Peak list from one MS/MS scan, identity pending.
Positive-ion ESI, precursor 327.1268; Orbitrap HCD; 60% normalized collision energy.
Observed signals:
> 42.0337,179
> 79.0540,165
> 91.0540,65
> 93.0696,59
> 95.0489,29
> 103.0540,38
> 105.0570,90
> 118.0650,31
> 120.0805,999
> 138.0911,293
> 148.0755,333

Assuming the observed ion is [M+H]+, M is 327.1268 - 1.0073 = 326.1195 Da.
26 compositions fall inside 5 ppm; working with C17H18N4OS (-1.9 ppm; RDBE 11).
Formulas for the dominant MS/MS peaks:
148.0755 C9H10NO+, loss of C8H9N3S
120.0805 C8H10N+, loss of C9H9N3OS
105.0570 C7H7N+, loss of C10H12N3OS
103.0540 C8H7+, loss of C9H12N4OS
91.0540 C7H7+, loss of C10H12N4OS
79.0540 C6H7+, loss of C11H12N4OS
42.0337 C2H4N+, loss of C15H15N3OS
Assign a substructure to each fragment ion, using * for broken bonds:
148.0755 *C(=O)c1cccc(N(C)C)c1
120.0805 *c1cccc(N(C)C)c1
79.0540 *c1cccc(*)c1
Output: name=3-(DIMETHYLAMINO)-N-[2-METHYL-5-(1H-PYRAZOL-5-YL)THIOPHEN-3-YL]BENZAMIDE; formula=C17H18N4OS; smiles=c1(-c2cc(NC(=O)c3cccc(N(C)C)c3)c(C)s2)ccn[nH]1
